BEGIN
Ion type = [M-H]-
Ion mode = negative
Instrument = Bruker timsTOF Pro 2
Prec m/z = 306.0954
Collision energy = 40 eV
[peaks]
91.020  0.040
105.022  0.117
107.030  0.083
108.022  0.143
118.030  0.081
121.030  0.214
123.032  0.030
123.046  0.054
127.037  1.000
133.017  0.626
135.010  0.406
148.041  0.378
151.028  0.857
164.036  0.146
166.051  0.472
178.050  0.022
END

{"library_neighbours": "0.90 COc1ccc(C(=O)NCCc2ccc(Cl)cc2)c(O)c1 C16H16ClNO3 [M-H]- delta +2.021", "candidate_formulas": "C16H15F2NO3 (+2.2 ppm), C19H14FNO2 (+5.9 ppm), C22H13NO (+9.6 ppm); 42 CHNOPSFCl formulas within 10 ppm", "formula": "C16H15F2NO3", "fragments": "166.051 C8H8NO3-, 164.036 C8H6NO3-, 151.028 C7H5NO3-, 135.010 C7H3O3-, 133.017 C7H3NO2-, 127.037 C7H5F2-, 121.030 C7H5O2-, 105.022 C6H3NO-", "groups": "amide, phenol, methoxy, benzene ring, aryl fluoride", "smiles": "O=C(NCCc1cccc(F)c1F)c1ccc(OC)cc1O"}
